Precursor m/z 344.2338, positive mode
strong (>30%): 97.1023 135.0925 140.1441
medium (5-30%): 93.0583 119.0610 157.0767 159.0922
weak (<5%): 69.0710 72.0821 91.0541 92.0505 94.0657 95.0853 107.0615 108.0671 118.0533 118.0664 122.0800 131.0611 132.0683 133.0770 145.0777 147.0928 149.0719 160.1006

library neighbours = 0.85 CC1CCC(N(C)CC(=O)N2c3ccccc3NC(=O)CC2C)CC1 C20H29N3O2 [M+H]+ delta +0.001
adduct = [M+H]+
neutral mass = 343.2260
formula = C20H29N3O2
smiles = CC1CC(=O)Nc2ccccc2N1C(=O)CN(C)CC1CCCCC1
instrument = Bruker timsTOF Pro 2
collision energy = 60 eV
ccs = 189.4
